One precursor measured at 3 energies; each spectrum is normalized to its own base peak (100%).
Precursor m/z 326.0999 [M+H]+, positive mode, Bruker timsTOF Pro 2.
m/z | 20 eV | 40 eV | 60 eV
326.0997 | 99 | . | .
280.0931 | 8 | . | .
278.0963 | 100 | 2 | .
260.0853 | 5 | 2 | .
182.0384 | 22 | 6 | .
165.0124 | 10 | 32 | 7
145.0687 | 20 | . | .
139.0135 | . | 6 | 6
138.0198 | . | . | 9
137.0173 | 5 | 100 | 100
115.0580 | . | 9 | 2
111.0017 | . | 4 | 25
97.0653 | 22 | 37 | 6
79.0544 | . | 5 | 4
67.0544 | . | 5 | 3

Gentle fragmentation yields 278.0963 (C13H16N3O2S+) as the main ion, while stronger fragmentation makes 137.0173 (C6H5N2S+) the main ion.
Question: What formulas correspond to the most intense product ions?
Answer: 278.0963 C13H16N3O2S+; 182.0384 C7H8N3OS+; 165.0124 C7H5N2OS+; 145.0687 C7H13OS+; 137.0173 C6H5N2S+; 97.0653 C6H9O+
Question: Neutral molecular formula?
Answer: C14H19N3O2S2
Question: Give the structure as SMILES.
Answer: CSC1(CNC(=O)Cc2cn3ccsc3n2)CCOCC1
